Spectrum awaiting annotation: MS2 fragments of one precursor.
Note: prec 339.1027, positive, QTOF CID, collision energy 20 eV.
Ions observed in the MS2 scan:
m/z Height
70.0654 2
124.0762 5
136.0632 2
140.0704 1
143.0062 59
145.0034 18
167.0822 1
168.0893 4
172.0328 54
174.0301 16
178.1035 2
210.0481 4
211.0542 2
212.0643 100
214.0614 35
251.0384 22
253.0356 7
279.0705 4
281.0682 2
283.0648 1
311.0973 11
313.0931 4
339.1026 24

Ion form [M+H]+; neutral M computed as 339.1027 - 1.0073 = 338.0954.
Formula: C15H16ClFN4O2, +2.5 ppm, RDBE 9 (one of 92 candidates at 10 ppm).
Major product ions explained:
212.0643 C11H12ClFN+, loss of C4H5N3O2
210.0481 C11H10ClFN+, loss of C4H7N3O2
172.0328 C8H8ClFN+, loss of C7H9N3O2
143.0062 C7H5ClF+, loss of C8H12N4O2
Annotated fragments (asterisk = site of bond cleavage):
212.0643 *C1CCN(Cc2cc(F)ccc2Cl)C1
210.0481 *C1CCN(Cc2cc(F)ccc2Cl)C1
143.0062 *Cc1cc(F)ccc1Cl
The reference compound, COC(=O)c1cn(C2CCN(Cc3cc(F)ccc3Cl)C2)nn1, has the formula C15H16ClFN4O2.
